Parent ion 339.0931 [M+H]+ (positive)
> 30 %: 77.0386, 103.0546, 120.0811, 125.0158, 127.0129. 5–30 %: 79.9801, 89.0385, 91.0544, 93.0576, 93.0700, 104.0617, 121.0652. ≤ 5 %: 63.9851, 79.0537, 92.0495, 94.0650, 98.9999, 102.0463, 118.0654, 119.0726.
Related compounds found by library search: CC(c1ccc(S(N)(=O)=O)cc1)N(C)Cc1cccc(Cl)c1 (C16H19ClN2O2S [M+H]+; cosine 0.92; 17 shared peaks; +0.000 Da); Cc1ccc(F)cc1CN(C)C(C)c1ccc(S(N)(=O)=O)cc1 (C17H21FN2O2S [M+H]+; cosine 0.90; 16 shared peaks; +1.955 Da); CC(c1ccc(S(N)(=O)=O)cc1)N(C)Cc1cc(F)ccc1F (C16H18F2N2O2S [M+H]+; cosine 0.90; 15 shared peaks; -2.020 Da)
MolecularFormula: C16H19ClN2O2S
Major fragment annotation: 125.0158 C7H6Cl+, 120.0811 C8H10N+, 104.0617 C8H8+, 103.0546 C8H7+, 91.0544 C7H7+, 89.0385 C7H5+, 79.9801 H2NO2S+, 77.0386 C6H5+
Which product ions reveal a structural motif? 125.0158 = chlorobenzyl, 91.0544 = benzyl/tropylium, 77.0386 = phenyl
Substructures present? tertiary amine, sulfonamide, benzene ring, aryl chloride
Predicted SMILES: CC(c1ccc(S(N)(=O)=O)cc1)N(C)Cc1ccccc1Cl
Instrument: Bruker timsTOF Pro 2
Energy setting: 60 eV
Collision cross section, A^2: 179.0
